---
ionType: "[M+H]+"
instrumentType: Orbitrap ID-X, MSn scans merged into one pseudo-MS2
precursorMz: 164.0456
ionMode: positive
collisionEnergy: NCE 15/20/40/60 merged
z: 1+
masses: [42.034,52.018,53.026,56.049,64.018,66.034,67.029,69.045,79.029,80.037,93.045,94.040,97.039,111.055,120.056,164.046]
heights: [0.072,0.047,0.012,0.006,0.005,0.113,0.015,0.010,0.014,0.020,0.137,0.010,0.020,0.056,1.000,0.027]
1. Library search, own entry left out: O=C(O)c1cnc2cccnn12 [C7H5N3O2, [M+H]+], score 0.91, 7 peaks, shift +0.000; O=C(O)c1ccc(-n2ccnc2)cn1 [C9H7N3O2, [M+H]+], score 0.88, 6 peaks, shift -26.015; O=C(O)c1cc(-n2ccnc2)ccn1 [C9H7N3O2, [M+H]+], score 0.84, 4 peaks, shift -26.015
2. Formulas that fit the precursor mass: C7H5N3O2 (+0.9 ppm)
3. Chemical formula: C7H5N3O2
4. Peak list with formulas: 120.056 C6H6N3+
5. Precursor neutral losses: CO2 (carbon dioxide) to 120.056
6. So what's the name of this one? Imidazo[1,2-a]pyrazine-8-carboxylic acid
7. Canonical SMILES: OC(=O)c1nccn2ccnc12
